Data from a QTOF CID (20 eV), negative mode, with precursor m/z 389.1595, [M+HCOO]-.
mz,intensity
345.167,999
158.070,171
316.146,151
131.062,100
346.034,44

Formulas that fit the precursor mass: C16H20F4N4 (-3.2 ppm), C11H26F2N6S2 (-4.5 ppm), C16H20N6O3 (+4.7 ppm); 56 CHNOPSFCl formulas within 10 ppm
Write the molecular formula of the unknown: C16H20N6O3
Formula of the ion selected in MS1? C17H21N6O5-
Fragment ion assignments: 345.167 C16H21N6O3-, 131.062 C8H7N2-
Translate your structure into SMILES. C#CCCC1(CCC(=O)N2CCCC(n3cc(C(=O)O)nn3)C2)N=N1
Known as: 1-(1-{3-[3-(but-3-yn-1-yl)-3H-diazirin-3-yl]propanoyl}piperidin-3-yl)-1H-1,2,3-triazole-4-carboxylic acid
